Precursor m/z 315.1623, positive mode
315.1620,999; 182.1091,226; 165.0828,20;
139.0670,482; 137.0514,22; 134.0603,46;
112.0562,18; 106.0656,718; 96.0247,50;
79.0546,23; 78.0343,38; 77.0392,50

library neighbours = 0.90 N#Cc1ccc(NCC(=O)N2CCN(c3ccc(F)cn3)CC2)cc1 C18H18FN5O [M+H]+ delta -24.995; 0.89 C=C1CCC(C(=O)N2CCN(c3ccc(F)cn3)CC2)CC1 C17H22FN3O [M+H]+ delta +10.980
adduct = [M+H]+
neutral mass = 314.1543
candidate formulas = C11H27ClN4O2S (+2.2 ppm), C17H19FN4O (+2.3 ppm), C13H28Cl2N2O2 (+7.1 ppm); 35 CHNOPSFCl formulas within 10 ppm
formula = C17H19FN4O
smiles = C(CC(=O)N1CCN(c2ccc(F)cn2)CC1)c1ccncc1
instrument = Bruker timsTOF Pro 2
collision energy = 20/40/60 eV combined
ccs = 176.7
